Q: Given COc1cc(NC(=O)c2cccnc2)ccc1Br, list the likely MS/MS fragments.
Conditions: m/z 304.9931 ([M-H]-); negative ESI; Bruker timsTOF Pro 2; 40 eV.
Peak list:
Strong, > 30 %: 211.9345 78.9187
Medium, 5–30 %: 304.9942 289.9680 182.0492
Weak, ≤ 5 %: 210.0418 78.0356
Ion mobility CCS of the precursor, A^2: 170.1
